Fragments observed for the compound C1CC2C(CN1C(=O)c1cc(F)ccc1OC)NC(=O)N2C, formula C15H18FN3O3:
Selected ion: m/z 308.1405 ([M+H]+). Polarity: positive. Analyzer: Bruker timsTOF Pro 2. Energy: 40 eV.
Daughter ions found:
**dominant [over 30%]** 153.0350
**intermediate [5 to 30%]** 95.0296 110.0163
**minor [up to 5%]** 77.0390 97.0456 138.0119
